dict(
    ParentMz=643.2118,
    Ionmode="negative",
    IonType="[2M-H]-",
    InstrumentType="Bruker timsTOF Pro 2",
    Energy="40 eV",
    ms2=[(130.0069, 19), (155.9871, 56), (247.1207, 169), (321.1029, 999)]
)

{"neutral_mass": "322.1100", "precursor_ion": "C28H35N8O6S2-", "fragments": "321.1029 C14H17N4O3S-; 155.9871 C4H2N3O2S-", "formula": "C14H18N4O3S", "rdbe": "8", "groups": "amide, thioether, benzene ring", "name": "2-[(5-oxo-4,5-dihydro-1H-1,2,4-triazol-3-yl)sulfanyl]-N-{[4-(propan-2-yloxy)phenyl]methyl}acetamide", "smiles": "C(NC(=O)CSc1n[nH]c(=O)[nH]1)c1ccc(OC(C)C)cc1"}
